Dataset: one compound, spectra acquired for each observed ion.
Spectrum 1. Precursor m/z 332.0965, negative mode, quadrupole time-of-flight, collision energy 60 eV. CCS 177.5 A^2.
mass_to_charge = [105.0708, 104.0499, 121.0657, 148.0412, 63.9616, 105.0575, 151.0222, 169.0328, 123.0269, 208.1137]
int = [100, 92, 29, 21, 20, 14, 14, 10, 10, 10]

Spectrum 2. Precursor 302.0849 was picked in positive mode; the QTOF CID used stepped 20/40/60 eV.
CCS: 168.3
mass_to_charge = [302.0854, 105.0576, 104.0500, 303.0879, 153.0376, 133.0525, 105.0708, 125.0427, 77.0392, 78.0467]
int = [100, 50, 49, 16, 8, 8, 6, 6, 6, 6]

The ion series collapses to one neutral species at 333.1038 from 332.0965 as [M-H]-, 333.1038 from 302.0849 as [M+H-CH3OH]+.
Question: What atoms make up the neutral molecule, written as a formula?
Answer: C17H19NO4S
Question: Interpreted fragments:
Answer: from the [M+H-CH3OH]+ precursor, 153.0376 C8H9OS+; 133.0525 C8H7NO+; 105.0708 C8H9+; 105.0576 C7H7N+; 104.0500 C7H6N+
Question: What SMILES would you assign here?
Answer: N(c1cc(C(=O)OC)ccc1C)S(=O)(=O)c1ccc(C)cc1C
